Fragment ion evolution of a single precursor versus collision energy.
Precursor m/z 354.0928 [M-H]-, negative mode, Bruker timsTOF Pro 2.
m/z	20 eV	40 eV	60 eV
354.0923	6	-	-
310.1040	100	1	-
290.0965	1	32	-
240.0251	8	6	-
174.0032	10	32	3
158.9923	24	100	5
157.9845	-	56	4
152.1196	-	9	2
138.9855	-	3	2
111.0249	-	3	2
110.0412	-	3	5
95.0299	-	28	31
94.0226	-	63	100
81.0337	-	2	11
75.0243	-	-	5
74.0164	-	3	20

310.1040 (C14H17FN3O2S-) rules the low-energy spectrum, and 94.0226 (C6H3F-) rules the high-energy one.
1. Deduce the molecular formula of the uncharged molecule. C15H18FN3O4S
2. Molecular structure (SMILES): O=C(O)c1ccc(S(=O)(=O)Nc2ccn(CCC(C)C)n2)cc1F
